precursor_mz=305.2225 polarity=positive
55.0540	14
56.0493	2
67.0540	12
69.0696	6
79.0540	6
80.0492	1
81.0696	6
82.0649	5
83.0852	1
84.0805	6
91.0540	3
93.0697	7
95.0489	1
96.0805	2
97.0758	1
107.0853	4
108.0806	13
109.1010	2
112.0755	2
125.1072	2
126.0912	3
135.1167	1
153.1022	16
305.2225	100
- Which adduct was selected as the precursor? [M+H]+
- From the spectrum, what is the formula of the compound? C18H28N2O2
- Detected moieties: amide, piperidine
- Predicted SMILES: O=C(CCC1CCCCCC1)N1CCC(c2cnco2)CC1
- Instrument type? Orbitrap ID-X
- CE: NCE 15/20/60 merged
